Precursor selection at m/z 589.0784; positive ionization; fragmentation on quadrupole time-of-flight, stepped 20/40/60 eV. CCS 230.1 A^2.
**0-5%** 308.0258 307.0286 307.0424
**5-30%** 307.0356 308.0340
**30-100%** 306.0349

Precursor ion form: [2M+Na]+. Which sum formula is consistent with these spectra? C11H13N3O2S2. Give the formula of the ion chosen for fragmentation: C22H26N6NaO4S4+.
